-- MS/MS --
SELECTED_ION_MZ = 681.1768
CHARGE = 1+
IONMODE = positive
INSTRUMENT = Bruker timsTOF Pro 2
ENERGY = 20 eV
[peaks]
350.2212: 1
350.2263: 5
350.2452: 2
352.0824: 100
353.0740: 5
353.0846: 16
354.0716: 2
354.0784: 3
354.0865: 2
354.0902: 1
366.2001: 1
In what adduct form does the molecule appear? [2M+Na]+. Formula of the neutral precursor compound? C14H19NO6S.
